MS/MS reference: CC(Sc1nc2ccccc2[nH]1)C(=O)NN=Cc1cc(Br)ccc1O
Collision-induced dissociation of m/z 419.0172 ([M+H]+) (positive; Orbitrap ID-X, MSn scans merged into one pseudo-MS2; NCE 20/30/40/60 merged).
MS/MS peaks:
High, >30% | 93.057, 151.033, 177.048, 205.043
Mid, 5-30% | 58.995, 65.039, 66.046, 91.042, 92.049, 118.053, 119.060, 142.949, 197.955, 198.963, 214.982, 240.997
